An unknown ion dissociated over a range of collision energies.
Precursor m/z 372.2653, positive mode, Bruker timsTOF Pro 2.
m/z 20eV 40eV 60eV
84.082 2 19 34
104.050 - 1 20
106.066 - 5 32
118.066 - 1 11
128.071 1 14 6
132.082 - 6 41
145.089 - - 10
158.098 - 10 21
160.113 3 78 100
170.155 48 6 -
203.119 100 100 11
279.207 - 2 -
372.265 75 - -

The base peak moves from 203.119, C12H15N2O+, at the lowest energy to 160.113, C11H14N+, at the highest.
- Adduct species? [M+H]+
- Annotate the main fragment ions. 203.119 C12H15N2O+, 170.155 C10H20NO+, 160.113 C11H14N+, 158.098 C11H12N+, 145.089 C10H11N+, 132.082 C9H10N+, 128.071 C6H10NO2+, 118.066 C8H8N+
- Which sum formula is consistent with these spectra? C22H33N3O2
- Inferred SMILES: O=C(NC1CCN(c2ccccc2)CC1)N1CCC(OC2CCCC2)CC1
- Proposed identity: 4-(cyclopentyloxy)-N-(1-phenylpiperidin-4-yl)piperidine-1-carboxamide
